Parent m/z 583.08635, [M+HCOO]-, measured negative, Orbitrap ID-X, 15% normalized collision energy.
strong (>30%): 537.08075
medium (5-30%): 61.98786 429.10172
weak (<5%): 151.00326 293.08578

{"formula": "C30H18O10", "np_class": "Shikimates and Phenylpropanoids > Flavonoids > Flavones", "groups": "phenol, benzene ring", "smiles": "O=c1c(-c2c(O)cc(O)c3c(=O)cc(-c4ccc(O)cc4)oc23)c(-c2ccc(O)cc2)oc2cc(O)cc(O)c12", "name": "3,8'-Biapigenin", "main_genus": "Hypericum"}
